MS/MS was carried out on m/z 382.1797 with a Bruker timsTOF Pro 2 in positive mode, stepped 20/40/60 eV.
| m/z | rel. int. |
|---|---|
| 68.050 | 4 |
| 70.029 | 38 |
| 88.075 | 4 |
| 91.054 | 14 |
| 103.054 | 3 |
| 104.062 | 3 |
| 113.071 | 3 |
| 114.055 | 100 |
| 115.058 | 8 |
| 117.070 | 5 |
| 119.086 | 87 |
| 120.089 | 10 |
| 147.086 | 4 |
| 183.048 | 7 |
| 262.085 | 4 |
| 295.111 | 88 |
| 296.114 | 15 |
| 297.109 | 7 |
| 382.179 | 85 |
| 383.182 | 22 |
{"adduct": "[M+H]+", "neutral_mass": "381.1722", "precursor_ion": "C18H28N3O4S+", "formula": "C18H27N3O4S", "rdbe": "7", "groups": "sulfonamide, urea, benzene ring, piperazine, morpholine", "smiles": "Cc1cc(C)c(S(=O)(=O)N2CCN(C(=O)N3CCOCC3)CC2)c(C)c1", "name": "4-[4-(2,4,6-trimethylbenzenesulfonyl)piperazine-1-carbonyl]morpholine"}
